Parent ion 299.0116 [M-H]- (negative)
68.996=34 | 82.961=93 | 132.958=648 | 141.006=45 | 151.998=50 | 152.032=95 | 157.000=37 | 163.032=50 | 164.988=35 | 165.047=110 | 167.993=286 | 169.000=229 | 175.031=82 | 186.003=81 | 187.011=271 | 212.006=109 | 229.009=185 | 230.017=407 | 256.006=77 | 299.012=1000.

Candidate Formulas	C7H11ClFN4O4P (-0.6 ppm), C9H8F4N2O3S (-1.0 ppm), C11H6F2N2O6 (-1.7 ppm); 70 CHNOPSFCl formulas within 10 ppm
Formula	C9H8F4N2O3S
Fragments	230.017 C8H7FN2O3S-, 229.009 C8H6FN2O3S-, 169.000 C7H4FNOS-, 167.993 C7H3FNOS-, 132.958 CF3O2S-
Groups	amide; sulfone; aniline nitrogen; benzene ring; trifluoromethyl; aryl fluoride
Smiles	O=S(=O)(c1cc(F)ccc1NCC(N)=O)C(F)(F)F
Instrument	Bruker timsTOF Pro 2
Collision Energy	20 eV
Ccs	148.3
